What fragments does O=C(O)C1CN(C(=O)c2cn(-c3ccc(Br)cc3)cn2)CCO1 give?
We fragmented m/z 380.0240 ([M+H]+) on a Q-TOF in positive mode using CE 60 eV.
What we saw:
102.033 3
104.049 4
114.035 3
115.042 22
142.053 56 C9H6N2+
143.038 3
154.949 11 C6H4Br+
170.048 50 C10H6N2O+
181.961 21
193.961 53
220.972 4 C9H6BrN2+
248.967 100 C10H6BrN2O+
266.976 5
Ion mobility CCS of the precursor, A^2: 181.1
